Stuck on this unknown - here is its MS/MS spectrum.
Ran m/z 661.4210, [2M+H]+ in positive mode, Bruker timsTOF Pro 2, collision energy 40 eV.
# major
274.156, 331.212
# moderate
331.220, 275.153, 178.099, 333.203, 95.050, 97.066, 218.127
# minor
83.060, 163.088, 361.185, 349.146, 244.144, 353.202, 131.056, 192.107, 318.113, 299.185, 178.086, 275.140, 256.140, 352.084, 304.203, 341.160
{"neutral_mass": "330.2056", "precursor_ion": "C36H53N8O4+", "fragments": "331.212 C18H27N4O2+, 274.156 C15H20N3O2+, 244.144 C14H18N3O+, 178.099 C9H12N3O+, 163.088 C9H11N2O+, 97.066 C6H9O+, 95.050 C6H7O+, 83.060 C4H7N2+", "formula": "C18H26N4O2", "rdbe": "8", "groups": "lactam, secondary amine, imidazole", "smiles": "Cn1ccnc1C1C(NCC2=CCCOC2)CCC(=O)N1C1CC1"}
